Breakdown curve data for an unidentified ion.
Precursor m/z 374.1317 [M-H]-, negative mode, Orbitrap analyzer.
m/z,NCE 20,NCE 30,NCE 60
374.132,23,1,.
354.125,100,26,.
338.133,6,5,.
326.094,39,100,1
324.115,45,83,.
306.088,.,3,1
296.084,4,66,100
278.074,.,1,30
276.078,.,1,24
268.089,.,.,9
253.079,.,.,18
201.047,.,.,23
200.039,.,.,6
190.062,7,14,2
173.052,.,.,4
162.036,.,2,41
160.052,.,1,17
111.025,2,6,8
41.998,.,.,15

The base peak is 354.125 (C19H17FN3O3-) when the collision energy is low and 296.084 (C16H11FN3O2-) when it is high.
Label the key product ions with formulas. 354.125 C19H17FN3O3-, 326.094 C17H13FN3O3-, 324.115 C18H15FN3O2-, 296.084 C16H11FN3O2-, 278.074 C16H9FN3O-, 276.078 C16H10N3O2-, 190.062 C9H8N3O2-, 162.036 C9H5FNO-. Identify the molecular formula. C19H19F2N3O3. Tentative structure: C1OCCc2nc(CNC(=O)C3(c4c(F)cccc4F)CCC3)[nH]c(=O)c21.
